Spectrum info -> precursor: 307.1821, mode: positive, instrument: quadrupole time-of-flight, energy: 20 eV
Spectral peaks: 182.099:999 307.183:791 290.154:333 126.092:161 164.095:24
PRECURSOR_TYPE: [M+H]+. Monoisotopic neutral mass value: 306.1744. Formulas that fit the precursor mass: C17H23FN2O2 (+1.5 ppm), C14H24F2N2O3 (-2.2 ppm), C12H23F5N2O (+5.8 ppm), C10H20F2N8O (+6.6 ppm); 17 CHNOPSFCl formulas within 10 ppm. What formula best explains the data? C17H23FN2O2. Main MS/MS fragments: 290.154 C17H21FNO2+, 182.099 C10H13FNO+, 126.092 C7H12NO+. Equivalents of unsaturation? 7. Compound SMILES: NC1CCCC(C(=O)N2CCOC(c3cccc(F)c3)C2)C1. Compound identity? 3-[2-(3-fluorophenyl)morpholine-4-carbonyl]cyclohexan-1-amine.
